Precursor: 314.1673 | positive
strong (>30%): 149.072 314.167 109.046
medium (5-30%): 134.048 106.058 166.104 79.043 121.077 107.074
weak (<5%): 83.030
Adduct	[M+H]+
Formula	C18H20FN3O
Diagnostic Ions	109.046 = fluorobenzyl
Smiles	CC(NC(=O)N(Cc1ccccc1F)C1CC1)c1ccncc1
Name	3-cyclopropyl-3-[(2-fluorophenyl)methyl]-1-[1-(pyridin-4-yl)ethyl]urea
Instrument	Bruker timsTOF Pro 2
Collision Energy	20/40/60 eV combined
Ccs	175.9
